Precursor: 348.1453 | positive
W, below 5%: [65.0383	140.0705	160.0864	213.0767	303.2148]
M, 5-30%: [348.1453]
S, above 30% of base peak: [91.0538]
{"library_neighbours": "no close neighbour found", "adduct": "[M+H]+", "formula": "C19H17N5O2", "smiles": "Cc1cccc2c1ncn1c(=O)n(CC(=O)NCc3ccccc3)nc21", "instrument": "Orbitrap ID-X", "collision_energy": "merged NCE 20/30/60"}
